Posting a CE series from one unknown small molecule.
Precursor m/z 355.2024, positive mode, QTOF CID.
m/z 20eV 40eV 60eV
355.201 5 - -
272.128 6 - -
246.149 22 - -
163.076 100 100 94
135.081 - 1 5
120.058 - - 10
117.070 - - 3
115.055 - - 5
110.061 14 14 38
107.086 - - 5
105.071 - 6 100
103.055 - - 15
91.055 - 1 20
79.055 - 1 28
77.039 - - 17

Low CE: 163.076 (C10H11O2+) most intense. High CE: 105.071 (C8H9+) most intense.
Adduct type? [M+H]+. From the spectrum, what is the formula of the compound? C21H26N2O3. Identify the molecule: 4-{[1-(4-methoxy-3,5-dimethylbenzoyl)piperidin-4-yl]oxy}-3-methylpyridine. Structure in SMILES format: COc1c(C)cc(C(=O)N2CCC(Oc3ccncc3C)CC2)cc1C.
